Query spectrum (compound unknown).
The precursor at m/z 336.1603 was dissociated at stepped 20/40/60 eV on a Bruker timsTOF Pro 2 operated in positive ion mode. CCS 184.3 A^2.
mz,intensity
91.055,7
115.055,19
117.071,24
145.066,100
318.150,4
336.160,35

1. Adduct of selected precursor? [M+H]+
2. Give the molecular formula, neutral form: C21H21NO3
3. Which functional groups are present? carboxylic acid, amide, benzene ring, pyrrolidine
4. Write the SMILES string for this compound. O=C(O)C1CN(C(=O)c2ccc3c(c2)CCC3)CC1c1ccccc1
